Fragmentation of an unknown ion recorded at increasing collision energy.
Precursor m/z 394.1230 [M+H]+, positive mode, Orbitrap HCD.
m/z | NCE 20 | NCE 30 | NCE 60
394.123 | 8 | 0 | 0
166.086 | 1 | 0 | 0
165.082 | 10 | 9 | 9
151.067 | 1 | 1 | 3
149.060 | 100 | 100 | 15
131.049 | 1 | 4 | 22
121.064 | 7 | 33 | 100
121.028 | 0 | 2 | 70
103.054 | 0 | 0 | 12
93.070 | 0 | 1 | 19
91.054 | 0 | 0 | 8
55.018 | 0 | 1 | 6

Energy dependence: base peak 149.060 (C9H9O2+) at low CE -> 121.064 (C8H9O+) at high CE.
1. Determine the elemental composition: C18H20FN3O4S
2. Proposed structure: CCOc1ccccc1C(=O)NCCN1c2cc(F)ccc2N(C)S1(=O)=O
